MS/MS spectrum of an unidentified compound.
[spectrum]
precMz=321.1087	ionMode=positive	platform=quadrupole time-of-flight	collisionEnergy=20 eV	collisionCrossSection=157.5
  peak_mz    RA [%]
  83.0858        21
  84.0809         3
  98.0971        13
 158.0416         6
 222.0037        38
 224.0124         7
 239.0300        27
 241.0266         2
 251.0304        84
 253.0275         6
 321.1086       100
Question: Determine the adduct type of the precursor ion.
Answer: [M+H]+
Question: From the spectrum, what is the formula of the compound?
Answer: C13H18F2N2O3S
Question: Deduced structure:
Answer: C1CCCN(S(=O)(=O)c2cccnc2OCC(F)F)C1C
